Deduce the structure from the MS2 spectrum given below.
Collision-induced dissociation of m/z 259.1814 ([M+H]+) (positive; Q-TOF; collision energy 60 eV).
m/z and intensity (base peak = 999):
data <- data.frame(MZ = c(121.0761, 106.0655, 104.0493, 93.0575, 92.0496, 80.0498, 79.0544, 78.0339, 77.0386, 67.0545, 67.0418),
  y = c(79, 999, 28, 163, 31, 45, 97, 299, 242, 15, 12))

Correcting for [M+H]+, the parent compound comes out at 259.1814 - 1.0073 = 258.1741 Da.
Q: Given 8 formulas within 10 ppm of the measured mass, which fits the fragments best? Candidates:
C16H22N2O +3.5 ppm, 100%
C6H20F2N8O +5.1 ppm, 62%
C9H19FN8 +9.5 ppm, 99%
Fragment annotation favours C16H22N2O, with a +3.5 ppm error and RDBE of 7.
Subformula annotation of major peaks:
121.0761 C7H9N2+, loss of C9H14O
106.0655 C7H8N+, loss of C9H15NO
93.0575 C6H7N+, loss of C10H16NO
80.0498 C5H6N+, loss of C11H17NO
79.0544 C6H7+, loss of C10H16N2O
78.0339 C5H4N+, loss of C11H19NO
77.0386 C6H5+, loss of C10H18N2O
These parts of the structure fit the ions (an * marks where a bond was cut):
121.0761 *NCCc1cccnc1
106.0655 *CCc1cccnc1
93.0575 *Cc1cccnc1
80.0498 *c1cccnc1
The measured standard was 1-(prop-2-en-1-yl)-N-[2-(pyridin-3-yl)ethyl]cyclopentane-1-carboxamide (C16H22N2O), SMILES C=CCC1(C(=O)NCCc2cccnc2)CCCC1.
